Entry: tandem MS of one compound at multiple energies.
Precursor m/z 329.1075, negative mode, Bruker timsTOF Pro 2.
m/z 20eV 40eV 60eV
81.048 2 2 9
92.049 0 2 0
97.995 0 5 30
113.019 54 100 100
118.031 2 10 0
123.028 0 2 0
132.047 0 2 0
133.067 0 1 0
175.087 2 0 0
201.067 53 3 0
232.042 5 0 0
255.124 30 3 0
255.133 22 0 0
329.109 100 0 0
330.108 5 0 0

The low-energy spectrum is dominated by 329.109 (C16H17N4O2S-), the high-energy spectrum by 113.019 (C4H5N2S-).
- Which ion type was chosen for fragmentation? [M-H]-
- Elemental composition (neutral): C16H18N4O2S
- Give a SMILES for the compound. Cn1ccnc1SCC(=O)Nc1cccc(C(=O)NC2CC2)c1
